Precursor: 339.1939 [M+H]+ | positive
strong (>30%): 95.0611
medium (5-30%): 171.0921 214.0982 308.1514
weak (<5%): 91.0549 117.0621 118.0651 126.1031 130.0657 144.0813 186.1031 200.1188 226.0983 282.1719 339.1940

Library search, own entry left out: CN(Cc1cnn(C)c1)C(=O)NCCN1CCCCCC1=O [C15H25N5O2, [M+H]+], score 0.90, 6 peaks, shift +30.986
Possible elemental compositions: C15H31FN2OS2 (+1.3 ppm), C20H25F3O (+2.6 ppm), C18H22N6O (+3.3 ppm), C16H32FO2PS (+6.4 ppm), C13H22F4N6 (+7.1 ppm); 34 CHNOPSFCl formulas within 10 ppm
Give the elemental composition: C18H22N6O
Connectivity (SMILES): c1(CN(C)C(=O)NCCc2ccn(-c3ccccc3)n2)cnn(C)c1
Instrument: Bruker timsTOF Pro 2
Energy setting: 20/40/60 eV combined
CCS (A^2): 181.1
